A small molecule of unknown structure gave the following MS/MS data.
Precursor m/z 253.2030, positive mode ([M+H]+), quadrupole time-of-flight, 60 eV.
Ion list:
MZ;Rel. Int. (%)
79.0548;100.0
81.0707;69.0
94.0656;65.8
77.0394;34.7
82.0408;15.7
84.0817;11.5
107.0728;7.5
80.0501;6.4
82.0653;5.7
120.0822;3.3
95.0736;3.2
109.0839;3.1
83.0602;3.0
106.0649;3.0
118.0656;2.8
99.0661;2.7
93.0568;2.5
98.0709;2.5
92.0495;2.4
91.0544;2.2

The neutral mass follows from [M+H]+ as 253.2030 - 1.0073 = 252.1957 Da.
My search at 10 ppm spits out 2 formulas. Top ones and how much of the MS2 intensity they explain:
C10H25FN4O2 -1.7 ppm, 5%
C13H24N4O +2.8 ppm, 98%
The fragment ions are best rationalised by C13H24N4O (delta +2.8 ppm, RDBE 4).
Fragment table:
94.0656 C6H8N+, loss of C7H17N3O
84.0817 C5H10N+, loss of C8H15N3O
82.0653 C5H8N+, loss of C8H17N3O
82.0408 C3H4N3+, loss of C10H21NO
81.0707 C6H9+, loss of C7H16N4O
80.0501 C5H6N+, loss of C8H19N3O
79.0548 C6H7+, loss of C7H18N4O
Explained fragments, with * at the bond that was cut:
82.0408 *Cc1cn(*)nn1
The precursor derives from N-[(1-tert-butyl-1H-1,2,3-triazol-4-yl)methyl]oxepan-4-amine (C13H24N4O), SMILES CC(C)(C)n1cc(CNC2CCCOCC2)nn1.
